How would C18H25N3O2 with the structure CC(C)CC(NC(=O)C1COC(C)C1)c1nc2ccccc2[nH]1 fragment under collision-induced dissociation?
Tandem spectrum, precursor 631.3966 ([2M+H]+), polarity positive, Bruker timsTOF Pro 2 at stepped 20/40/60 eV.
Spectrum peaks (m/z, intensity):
strong (>30%): 316.203 [C18H26N3O2+]
medium (5-30%): 145.077 [C9H9N2+]
weak (<5%): 133.076 [C8H9N2+] 187.123 [C12H15N2+]
